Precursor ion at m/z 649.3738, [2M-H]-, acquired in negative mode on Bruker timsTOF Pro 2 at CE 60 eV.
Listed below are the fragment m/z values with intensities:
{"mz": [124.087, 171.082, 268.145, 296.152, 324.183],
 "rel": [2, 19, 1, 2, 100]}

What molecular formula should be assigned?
C18H23N5O
What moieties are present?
amide; benzene ring; piperidine
Q: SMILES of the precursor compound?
O=C(N1CCCC(c2nnn[nH]2)C1)C1(Cc2ccccc2)CCC1
